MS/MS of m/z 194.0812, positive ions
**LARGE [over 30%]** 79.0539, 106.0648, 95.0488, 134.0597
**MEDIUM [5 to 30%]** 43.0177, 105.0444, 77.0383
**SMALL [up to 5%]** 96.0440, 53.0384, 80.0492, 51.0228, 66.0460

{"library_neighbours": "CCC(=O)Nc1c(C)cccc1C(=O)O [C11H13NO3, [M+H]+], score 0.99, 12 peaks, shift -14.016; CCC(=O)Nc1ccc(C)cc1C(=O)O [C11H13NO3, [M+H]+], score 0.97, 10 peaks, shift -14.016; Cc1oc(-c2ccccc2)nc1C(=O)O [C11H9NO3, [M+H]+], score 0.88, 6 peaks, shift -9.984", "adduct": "[M+H]+", "formula": "C10H11NO3", "fragments": "106.0648 C7H8N+; 95.0488 C6H7O+; 79.0539 C6H7+", "instrument": "Orbitrap ID-X", "collision_energy": "60% (normalized)"}
